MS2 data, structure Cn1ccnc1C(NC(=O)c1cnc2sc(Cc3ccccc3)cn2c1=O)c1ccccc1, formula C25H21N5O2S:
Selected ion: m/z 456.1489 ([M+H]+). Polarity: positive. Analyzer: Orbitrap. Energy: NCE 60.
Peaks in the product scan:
171.0918 100 C11H11N2+
130.0650 28
170.0841 9 C11H10N2+
103.0540 6
219.0592 5
144.0807 4
287.0498 3
